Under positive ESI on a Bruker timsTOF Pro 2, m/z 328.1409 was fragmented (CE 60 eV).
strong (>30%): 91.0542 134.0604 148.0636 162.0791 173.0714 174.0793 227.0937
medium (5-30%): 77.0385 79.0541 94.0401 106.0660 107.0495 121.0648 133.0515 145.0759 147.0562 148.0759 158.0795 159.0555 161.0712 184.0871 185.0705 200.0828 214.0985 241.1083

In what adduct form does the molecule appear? [M+H]+
Exact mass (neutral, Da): 327.1331
Give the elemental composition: C16H17N5O3
Formula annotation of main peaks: 162.0791 C7H8N5+, 148.0636 C6H6N5+, 134.0604 C8H8NO+, 121.0648 C8H9O+, 91.0542 C7H7+
Diagnostic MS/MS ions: 77.0385 = phenyl
Structure, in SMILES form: c1(N2CCn3c2nc2c3c(=O)[nH]c(=O)n2C)cc(C)ccc1OC
State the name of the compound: 8-(2-methoxy-5-methylphenyl)-1-methyl-1H,2H,3H,4H,6H,7H,8H-imidazo[1,2-g]purine-2,4-dione
